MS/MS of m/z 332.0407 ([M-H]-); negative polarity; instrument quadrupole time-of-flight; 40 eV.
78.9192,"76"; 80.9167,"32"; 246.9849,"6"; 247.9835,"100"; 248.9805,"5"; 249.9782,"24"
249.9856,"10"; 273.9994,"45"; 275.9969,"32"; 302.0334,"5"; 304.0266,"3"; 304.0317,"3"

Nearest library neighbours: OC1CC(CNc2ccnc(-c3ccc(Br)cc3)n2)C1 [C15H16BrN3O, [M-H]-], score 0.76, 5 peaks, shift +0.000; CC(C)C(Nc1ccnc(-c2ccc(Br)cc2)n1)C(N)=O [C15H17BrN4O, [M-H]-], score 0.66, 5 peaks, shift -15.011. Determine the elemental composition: C15H16BrN3O. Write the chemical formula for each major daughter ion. 304.0266 C14H13BrN2O-; 302.0334 C14H13BrN3-; 273.9994 C12H9BrN3-; 247.9835 C10H7BrN3-; 78.9192 Br-. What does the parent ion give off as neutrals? CH2O (formaldehyde) to 302.0334. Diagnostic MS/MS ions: 78.9192 = bromide. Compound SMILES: OCC1CC(Nc2ccnc(-c3ccc(Br)cc3)n2)C1.
